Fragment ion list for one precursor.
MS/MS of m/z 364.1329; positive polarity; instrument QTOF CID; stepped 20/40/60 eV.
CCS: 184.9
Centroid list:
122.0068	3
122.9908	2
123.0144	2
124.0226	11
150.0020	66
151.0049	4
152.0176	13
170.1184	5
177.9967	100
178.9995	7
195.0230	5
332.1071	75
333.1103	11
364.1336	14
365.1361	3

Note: [M+H]+ assumed; M = 364.1329 - 1.0073 = 363.1256 Da.
10 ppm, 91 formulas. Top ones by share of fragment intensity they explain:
C11H20F3N3O7 +0.8 ppm, 89%
C17H21N3O4S +1.0 ppm, 96%
C12H28Cl2N3O3P +3.0 ppm, 84%
C11H22N7O3PS +3.8 ppm, 96%
C14H19F2N3O6 +3.9 ppm, 91%
Tied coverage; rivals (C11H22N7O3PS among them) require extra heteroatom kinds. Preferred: C17H21N3O4S, +1.0 ppm, RDBE 9.
Product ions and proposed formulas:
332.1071 C16H18N3O3S+, loss of methanol (CH4O)
177.9967 C8H4NO2S+, loss of C9H18N2O2
170.1184 C9H16NO2+, loss of C8H6N2O2S
152.0176 C7H6NOS+, loss of C10H16N2O3
150.0020 C7H4NOS+, loss of C10H18N2O3
124.0226 C6H6NS+, loss of C11H16N2O4
Fragment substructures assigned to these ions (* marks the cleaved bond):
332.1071 *C(=O)N1CCC(C(C)NC(=O)c2cnc(-c3ccco3)s2)CC1
177.9967 *C(=O)c1cnc(-c2ccco2)s1
170.1184 *C(C)C1CCN(C(=O)OC)CC1
152.0176 *c1cnc(-c2ccco2)s1
Answer: C17H21N3O4S, COC(=O)N1CCC(C(C)NC(=O)c2cnc(-c3ccco3)s2)CC1
